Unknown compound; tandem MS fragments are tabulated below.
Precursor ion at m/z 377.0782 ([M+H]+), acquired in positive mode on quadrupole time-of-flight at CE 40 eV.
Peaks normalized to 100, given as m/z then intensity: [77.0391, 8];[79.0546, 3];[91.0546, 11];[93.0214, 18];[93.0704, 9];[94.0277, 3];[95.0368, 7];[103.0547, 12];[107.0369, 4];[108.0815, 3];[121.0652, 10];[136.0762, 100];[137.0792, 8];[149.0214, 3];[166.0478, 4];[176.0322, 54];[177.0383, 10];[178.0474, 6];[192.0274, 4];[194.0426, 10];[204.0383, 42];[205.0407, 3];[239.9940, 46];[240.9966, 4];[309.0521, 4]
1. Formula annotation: C15H15F3N2O4S
2. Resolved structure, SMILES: O=S(=O)(c1ccc(OCC(F)(F)F)nc1)N1CCCC1c1ccco1
